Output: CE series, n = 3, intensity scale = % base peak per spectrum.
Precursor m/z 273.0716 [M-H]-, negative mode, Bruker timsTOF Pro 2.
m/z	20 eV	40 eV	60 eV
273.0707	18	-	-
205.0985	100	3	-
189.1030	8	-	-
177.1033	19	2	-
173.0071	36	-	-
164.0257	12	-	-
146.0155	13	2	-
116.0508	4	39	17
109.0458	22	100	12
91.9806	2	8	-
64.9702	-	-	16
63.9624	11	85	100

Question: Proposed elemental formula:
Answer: C11H15FN2O3S
Question: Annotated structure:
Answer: C(C)NC(=O)CNS(=O)(=O)Cc1ccccc1F
